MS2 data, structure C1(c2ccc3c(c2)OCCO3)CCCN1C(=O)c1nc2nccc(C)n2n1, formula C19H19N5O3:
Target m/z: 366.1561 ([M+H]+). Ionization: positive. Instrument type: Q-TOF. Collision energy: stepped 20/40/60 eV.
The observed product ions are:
strong (>30%): 161.0467 189.0917 230.1043 366.1563
medium (5-30%): 115.0547 117.0701 118.0418 133.0652 145.0653 149.0603 174.0680 190.0887
Ion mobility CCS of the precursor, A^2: 181.8
